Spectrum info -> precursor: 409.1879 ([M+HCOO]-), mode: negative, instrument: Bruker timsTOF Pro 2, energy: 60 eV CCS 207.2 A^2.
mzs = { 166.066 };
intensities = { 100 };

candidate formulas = C21H24N4O2 (-0.6 ppm), C14H21FN10O (+3.6 ppm), C18H25FN4O3 (-3.8 ppm), C15H26F2N4O4 (-6.9 ppm), C16H30ClFN4S (+9.1 ppm); 47 CHNOPSFCl formulas within 10 ppm
formula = C21H24N4O2
fragments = 166.066 C12H8N-
smiles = C1(NC(=O)NCCn2c3ccccc3c3ccccc32)CCC(=O)N(C)C1
